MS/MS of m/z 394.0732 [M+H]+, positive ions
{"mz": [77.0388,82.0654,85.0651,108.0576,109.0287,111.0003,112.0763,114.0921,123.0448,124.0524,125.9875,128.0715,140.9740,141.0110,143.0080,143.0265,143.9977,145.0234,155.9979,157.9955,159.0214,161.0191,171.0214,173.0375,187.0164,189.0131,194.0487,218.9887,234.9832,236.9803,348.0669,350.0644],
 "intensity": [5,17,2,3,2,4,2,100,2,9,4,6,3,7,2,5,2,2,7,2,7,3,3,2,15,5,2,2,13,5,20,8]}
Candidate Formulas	C14H18ClFN3O5P (+0.7 ppm), C10H15ClF3N5O6 (-0.9 ppm), C15H13F5N3O2P (-1.6 ppm), C15H20ClNO7S (+2.6 ppm), C13H22ClF2NO4S2 (+3.2 ppm); 180 CHNOPSFCl formulas within 10 ppm
Formula	C15H20ClNO7S
Fragments	348.0669 C14H19ClNO5S+, 114.0921 C6H12NO+, 82.0654 C5H8N+
Neutral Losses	CH2O2 (formic acid (or H2O + CO)) to 348.0669
Rdbe	6
Groups	carboxylic acid, methoxy, sulfonamide, benzene ring, pyrrolidine, aryl chloride
Smiles	COCC1(C(=O)O)CCCN1S(=O)(=O)c1cc(Cl)c(OC)cc1OC
Instrument	Bruker timsTOF Pro 2
Collision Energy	stepped 20/40/60 eV
Ccs	178.9
